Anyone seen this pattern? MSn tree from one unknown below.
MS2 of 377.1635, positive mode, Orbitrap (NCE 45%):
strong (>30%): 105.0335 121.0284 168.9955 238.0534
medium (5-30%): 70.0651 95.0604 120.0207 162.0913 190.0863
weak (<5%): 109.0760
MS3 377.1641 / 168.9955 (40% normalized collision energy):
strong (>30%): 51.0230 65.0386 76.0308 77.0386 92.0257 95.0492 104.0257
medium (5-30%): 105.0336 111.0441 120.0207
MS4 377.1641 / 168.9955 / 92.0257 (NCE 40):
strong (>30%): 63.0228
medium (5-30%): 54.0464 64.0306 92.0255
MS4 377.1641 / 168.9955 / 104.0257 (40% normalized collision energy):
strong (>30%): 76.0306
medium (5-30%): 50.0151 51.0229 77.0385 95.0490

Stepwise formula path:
C18H25N4O3S+, minus C11H20N4 gives C7H5O3S+, minus HO2S gives C7H4O+
Question: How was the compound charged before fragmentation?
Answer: [M+H]+
Question: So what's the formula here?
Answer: C18H24N4O3S
Question: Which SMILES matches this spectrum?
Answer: Cn1cc(CCCNC(=O)c2cccc(S(=O)(=O)N3CCCC3)c2)cn1
